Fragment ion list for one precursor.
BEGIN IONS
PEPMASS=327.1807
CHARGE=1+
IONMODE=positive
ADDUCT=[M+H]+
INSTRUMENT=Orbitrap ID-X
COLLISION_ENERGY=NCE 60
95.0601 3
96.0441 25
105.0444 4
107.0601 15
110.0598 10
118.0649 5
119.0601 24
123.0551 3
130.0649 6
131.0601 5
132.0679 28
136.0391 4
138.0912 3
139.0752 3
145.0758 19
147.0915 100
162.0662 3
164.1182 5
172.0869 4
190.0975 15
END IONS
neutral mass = 326.1743
precursor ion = C18H23N4O2+
fragments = 147.0915 C9H11N2+, 145.0758 C9H9N2+, 132.0679 C8H8N2+, 119.0601 C7H7N2+, 96.0441 C5H6NO+
formula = C18H22N4O2
rdbe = 10
groups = aniline nitrogen; urea; benzene ring; pyridine; pyrrolidine
smiles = CCOc1cccc(NC(=O)NC2CCN(c3ccccn3)C2)c1
